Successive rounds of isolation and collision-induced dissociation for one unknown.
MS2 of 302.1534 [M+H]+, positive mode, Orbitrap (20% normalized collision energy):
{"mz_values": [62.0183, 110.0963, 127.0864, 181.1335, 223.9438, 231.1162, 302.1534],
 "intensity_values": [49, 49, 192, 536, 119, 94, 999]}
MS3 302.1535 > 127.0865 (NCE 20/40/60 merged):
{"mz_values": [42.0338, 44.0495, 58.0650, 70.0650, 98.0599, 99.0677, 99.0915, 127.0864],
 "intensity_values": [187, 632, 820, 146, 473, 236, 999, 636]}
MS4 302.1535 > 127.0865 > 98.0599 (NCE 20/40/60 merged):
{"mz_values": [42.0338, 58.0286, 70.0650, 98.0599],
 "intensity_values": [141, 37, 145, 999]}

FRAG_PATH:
C13H24N3O3S+ -(C7H13NO2S)-> C6H11N2O+ -(CH3N)-> C5H8NO+
Q: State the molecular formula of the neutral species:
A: C13H23N3O3S
Q: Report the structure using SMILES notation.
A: CN1CCC(N2CCC(NS(=O)(=O)C3CC3)CC2)C1=O
